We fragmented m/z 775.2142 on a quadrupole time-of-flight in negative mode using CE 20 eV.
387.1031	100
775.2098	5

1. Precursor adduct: [2M-H]-
2. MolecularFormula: C16H21FN2O6S
3. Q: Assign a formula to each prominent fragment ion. 387.1031 C16H20FN2O6S-
